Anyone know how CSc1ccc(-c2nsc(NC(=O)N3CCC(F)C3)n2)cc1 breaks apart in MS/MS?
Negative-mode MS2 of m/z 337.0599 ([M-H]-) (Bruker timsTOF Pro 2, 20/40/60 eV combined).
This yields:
S [> 30 %]: 136.052; 156.058; 317.054 [C14H13N4OS2-]; 337.060 [C14H14FN4OS2-]. M [5–30 %]: 134.036. W [≤ 5 %]: 66.036; 233.980 [C9H4N3OS2-].
Ion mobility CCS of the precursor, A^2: 184.7
